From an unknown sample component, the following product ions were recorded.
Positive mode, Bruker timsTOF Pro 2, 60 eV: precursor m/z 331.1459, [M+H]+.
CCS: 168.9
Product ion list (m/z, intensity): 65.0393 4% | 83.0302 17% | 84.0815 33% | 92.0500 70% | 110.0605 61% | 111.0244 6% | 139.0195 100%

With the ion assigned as [M+H]+, the free molecule has mass 331.1459 - 1.0073 = 330.1386.
Mass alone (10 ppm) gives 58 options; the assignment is C18H19FN2O3, error +2.0 ppm, RDBE 10.
So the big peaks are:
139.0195 C7H4FO2+, loss of C11H16N2O
111.0244 C6H4FO+, loss of C12H16N2O2
110.0605 C6H8NO+, loss of C12H12FNO2
92.0500 C6H6N+, loss of C12H14FNO3
84.0815 C5H10N+, loss of C13H10FNO3; tetrahydropyridinium (piperidine type)
83.0302 C5H4F+, loss of C13H16N2O3
Observed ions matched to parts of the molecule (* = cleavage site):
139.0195 *C(=O)c1c(O)cccc1F
111.0244 *c1c(O)cccc1F
110.0605 *Oc1cccc(C)n1
92.0500 *c1cccc(C)n1
The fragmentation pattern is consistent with Cc1cccc(OC2CCN(C(=O)c3c(O)cccc3F)CC2)n1, formula C18H19FN2O3.
